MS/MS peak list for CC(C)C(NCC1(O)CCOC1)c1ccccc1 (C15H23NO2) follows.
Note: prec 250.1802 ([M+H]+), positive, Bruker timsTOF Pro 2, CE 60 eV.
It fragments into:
abundant	91.055 [C7H7+]
less abundant	65.039 [C5H5+], 105.071 [C8H9+]
low abundance	77.038 [C6H5+]
Collision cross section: 159.7
